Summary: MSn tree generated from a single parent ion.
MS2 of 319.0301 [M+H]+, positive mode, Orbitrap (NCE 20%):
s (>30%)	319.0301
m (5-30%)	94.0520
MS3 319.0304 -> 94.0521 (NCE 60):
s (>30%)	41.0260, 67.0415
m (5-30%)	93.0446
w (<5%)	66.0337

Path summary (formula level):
C15H12ClN2O2S+ -(C10H6ClO2S)-> C5H6N2+
Question: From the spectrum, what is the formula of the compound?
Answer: C15H11ClN2O2S
Question: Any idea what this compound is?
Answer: 4-chloro-N-pyridin-3-ylnaphthalene-1-sulfonamide
Question: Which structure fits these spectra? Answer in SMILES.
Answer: S(=O)(=O)(Nc1cccnc1)c1ccc(Cl)c2ccccc12
